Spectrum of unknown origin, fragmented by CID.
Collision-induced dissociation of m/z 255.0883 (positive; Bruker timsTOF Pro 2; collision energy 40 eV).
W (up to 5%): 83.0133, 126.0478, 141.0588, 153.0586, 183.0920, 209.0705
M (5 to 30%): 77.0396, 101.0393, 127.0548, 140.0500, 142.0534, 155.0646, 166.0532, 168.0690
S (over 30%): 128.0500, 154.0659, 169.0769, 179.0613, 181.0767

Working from [M+H]+: M = 255.0883 - 1.0073 = 254.0810 Da.
Neutral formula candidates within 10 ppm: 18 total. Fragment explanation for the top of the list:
C8H13F3N4S -1.1 ppm, 47%
C10H11FN4O3 -1.9 ppm, 50%
C13H10N4O2 +2.6 ppm, 96%
C8H16FN2O4P -8.5 ppm, 49%
Formula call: C13H10N4O2 | +2.6 ppm | RDBE 11
Observed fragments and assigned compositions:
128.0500 C9H6N+, loss of C4H5N3O2
77.0396 C6H5+, loss of C7H6N4O2; phenyl
The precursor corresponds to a C13H10N4O2 species with structure c1cc(-n2nnc(C(=O)O)c2C)cc2cccnc12.
